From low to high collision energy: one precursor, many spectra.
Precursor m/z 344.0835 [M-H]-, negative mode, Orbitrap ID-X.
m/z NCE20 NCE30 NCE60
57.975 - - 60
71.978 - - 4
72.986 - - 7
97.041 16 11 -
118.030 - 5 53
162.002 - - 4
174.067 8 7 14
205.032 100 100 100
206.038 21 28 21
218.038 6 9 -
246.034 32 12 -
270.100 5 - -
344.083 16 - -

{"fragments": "246.034 C11H8N3O2S-, 206.038 C9H8N3OS-, 205.032 C9H7N3OS-, 174.067 C9H8N3O-, 97.041 C4H5N2O-, 57.975 CNS-", "formula": "C15H15N5O3S", "smiles": "Cc1cc(NC(=O)CSc2nnc(-c3ccc(O)cc3)n2C)no1"}
